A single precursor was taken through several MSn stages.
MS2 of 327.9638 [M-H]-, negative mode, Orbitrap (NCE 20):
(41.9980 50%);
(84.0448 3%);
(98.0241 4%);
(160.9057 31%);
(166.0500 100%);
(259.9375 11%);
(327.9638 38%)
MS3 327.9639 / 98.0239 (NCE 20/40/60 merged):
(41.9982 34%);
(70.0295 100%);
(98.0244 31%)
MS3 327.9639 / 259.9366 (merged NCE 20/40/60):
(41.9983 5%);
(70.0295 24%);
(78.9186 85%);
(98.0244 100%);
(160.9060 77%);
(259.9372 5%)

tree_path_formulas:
C12H11BrNO3S-, minus C8H7BrOS gives C4H4NO2-
Question: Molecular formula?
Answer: C12H12BrNO3S
Question: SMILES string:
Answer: c1(C(C)(O)CNC(=O)c2cc(Br)cs2)ccco1
